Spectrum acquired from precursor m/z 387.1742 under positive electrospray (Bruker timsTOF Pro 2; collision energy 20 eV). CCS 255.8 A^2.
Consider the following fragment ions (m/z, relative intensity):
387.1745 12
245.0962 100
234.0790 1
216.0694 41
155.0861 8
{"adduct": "[M+H]+", "formula": "C21H26N2O3S", "rdbe": "10", "name": "N-[(4-methylnaphthalen-1-yl)methyl]-2,2-dioxo-2lambda6-thia-7-azaspiro[4.5]decane-7-carboxamide", "smiles": "Cc1ccc(CNC(=O)N2CCCC3(CCS(=O)(=O)C3)C2)c2ccccc12"}
